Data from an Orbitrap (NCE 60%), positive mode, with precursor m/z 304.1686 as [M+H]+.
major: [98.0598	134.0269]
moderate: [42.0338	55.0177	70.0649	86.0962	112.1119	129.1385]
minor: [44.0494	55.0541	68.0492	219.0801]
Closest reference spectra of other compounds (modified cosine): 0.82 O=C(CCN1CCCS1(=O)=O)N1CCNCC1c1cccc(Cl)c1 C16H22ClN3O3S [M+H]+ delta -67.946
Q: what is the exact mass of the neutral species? 303.1617
Formula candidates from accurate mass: C13H25N3O3S (-1.1 ppm), C13H22F5NO (-2.7 ppm), C21H21NO (-3.3 ppm), C15H26ClNO3 (+4.0 ppm), C14H26NO4P (+4.5 ppm); 10 CHNOPSFCl formulas within 5 ppm
Give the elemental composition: C13H25N3O3S
Note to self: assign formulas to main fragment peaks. 134.0269 C4H8NO2S+; 129.1385 C7H17N2+; 98.0598 C5H8NO+; 86.0962 C5H12N+; 70.0649 C4H8N+
Groups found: amide, tertiary amine, sulfonamide, piperazine
Elucidated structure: CN1CCN(C(=O)CCN2CCCS2(=O)=O)C(C)(C)C1
